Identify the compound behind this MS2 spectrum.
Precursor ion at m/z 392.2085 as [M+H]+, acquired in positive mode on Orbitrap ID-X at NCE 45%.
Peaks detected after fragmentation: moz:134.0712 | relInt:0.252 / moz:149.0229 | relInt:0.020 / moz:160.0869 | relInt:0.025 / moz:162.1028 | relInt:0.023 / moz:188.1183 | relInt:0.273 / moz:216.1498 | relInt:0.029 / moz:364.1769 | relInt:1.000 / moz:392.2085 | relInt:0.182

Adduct [M+H]+ -> M = 392.2085 - 1.0073 = 391.2012 Da
Even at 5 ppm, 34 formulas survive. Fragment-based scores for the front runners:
C13H27FN9O2P +0.7 ppm, 100%
C22H25N5O2 +1.0 ppm, 100%
C17H28F3N5S -1.3 ppm, 100%
C19H26FN5O3 -1.9 ppm, 100%
C17H26ClN9 +3.2 ppm, 99%
Parsimony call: C22H25N5O2 (+1.0 ppm, RDBE 13) beats C17H28F3N5S, which covers the fragments equally but needs more heteroatom kinds.
Given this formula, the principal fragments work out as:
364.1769 C20H22N5O2+, loss of ethylene (C2H4)
188.1183 C11H14N3+, loss of C11H12N2O2
134.0712 C7H8N3+, loss of C15H18N2O2
Solution: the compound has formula C22H25N5O2 and SMILES O=C1CN(C2CCN(c3cc(C4CCC4)ncn3)CC2)C(=O)N1c1ccccc1.
